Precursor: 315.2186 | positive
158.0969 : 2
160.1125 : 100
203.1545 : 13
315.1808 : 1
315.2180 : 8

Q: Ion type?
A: [M+H]+
Q: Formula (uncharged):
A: C18H26N4O
Q: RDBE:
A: 8
Q: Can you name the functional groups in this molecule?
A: tertiary amine; aniline nitrogen; benzene ring; piperidine
Q: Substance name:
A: N-methyl-1-phenyl-N-{[5-(propan-2-yl)-1,3,4-oxadiazol-2-yl]methyl}piperidin-3-amine
Q: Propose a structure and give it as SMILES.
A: CC(C)c1nnc(CN(C)C2CCCN(c3ccccc3)C2)o1
Q: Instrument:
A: Bruker timsTOF Pro 2
Q: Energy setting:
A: 20 eV
Q: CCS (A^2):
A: 175.2
